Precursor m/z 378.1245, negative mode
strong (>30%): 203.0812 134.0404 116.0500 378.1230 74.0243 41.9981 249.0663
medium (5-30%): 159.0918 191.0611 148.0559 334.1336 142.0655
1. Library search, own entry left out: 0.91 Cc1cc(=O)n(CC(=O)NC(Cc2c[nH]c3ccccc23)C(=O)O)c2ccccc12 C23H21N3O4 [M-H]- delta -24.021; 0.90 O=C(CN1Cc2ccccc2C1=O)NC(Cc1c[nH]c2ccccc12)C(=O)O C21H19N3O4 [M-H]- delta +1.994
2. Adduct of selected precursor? [M-H]-
3. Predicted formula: C21H18FN3O3
4. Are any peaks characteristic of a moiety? 74.0243 = glycinate; 41.9981 = cyanate
5. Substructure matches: carboxylic acid, amide, benzene ring, indole, aryl fluoride
6. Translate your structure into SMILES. O=C(Cn1ccc2ccc(F)cc21)NC(Cc1c[nH]c2ccccc12)C(=O)O
7. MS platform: Orbitrap ID-X, MSn scans merged into one pseudo-MS2
8. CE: merged NCE 20/30/40/60
